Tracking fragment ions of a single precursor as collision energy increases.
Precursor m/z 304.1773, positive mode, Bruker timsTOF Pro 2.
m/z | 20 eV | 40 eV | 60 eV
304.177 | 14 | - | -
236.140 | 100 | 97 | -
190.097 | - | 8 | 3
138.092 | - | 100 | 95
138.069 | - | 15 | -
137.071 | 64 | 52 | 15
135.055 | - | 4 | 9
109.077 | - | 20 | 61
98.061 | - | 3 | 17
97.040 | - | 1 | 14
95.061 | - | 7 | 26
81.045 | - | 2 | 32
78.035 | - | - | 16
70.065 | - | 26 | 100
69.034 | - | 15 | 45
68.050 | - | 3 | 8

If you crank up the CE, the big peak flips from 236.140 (C12H18N3O2+) to 70.065 (C4H8N+).
1. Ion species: [M+H]+
2. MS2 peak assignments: 236.140 C12H18N3O2+, 138.092 C8H12NO+, 137.071 C7H9N2O+, 109.077 C6H9N2+, 98.061 C5H8NO+, 97.040 C4H5N2O+, 95.061 C5H7N2+, 81.045 C4H5N2+
3. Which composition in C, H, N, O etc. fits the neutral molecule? C15H21N5O2
4. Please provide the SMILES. C(=O)(CCCn1cccn1)N1CCCC1c1noc(CC)n1
